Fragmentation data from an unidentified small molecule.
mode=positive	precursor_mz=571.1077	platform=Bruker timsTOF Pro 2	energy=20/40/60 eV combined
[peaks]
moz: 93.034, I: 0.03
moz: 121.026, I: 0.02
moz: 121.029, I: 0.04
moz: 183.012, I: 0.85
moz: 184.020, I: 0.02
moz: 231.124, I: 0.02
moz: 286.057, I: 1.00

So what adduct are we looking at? [2M+H]+
Write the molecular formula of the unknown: C12H15NO3S2
Structure, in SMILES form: CS(=O)(=O)c1ccc(C(=O)N2CCSCC2)cc1
